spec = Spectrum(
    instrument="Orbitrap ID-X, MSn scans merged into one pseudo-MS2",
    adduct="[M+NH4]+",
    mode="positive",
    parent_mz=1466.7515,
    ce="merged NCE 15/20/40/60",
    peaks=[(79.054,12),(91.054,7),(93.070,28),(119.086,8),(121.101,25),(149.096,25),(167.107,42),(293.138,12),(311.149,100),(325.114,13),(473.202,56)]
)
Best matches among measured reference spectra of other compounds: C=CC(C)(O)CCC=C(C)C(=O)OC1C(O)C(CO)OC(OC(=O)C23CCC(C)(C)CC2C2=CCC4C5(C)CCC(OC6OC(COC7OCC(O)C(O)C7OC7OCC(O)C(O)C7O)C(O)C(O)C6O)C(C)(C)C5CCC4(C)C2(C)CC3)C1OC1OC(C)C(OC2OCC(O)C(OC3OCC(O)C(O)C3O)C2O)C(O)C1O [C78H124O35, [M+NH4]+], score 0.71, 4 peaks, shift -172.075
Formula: C70H112O31
Which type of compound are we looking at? Lipids and lipid-like molecules > Prenol lipids > Terpene glycosides
Which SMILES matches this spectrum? C=CC(C)(O)CCC=C(C)C(=O)OCC1OC(OC2CCC3(C)C(CCC4(C)C3CC=C3C5CC(C)(C)C(O)CC5(C(=O)O)CCC34C)C2(C)C)C(O)C(OC2OC(CO)C(O)C(OC3OC(CO)C(O)C(OC4OC(COC5OC(CO)C(O)C(O)C5O)C(O)C(O)C4O)C3O)C2O)C1O
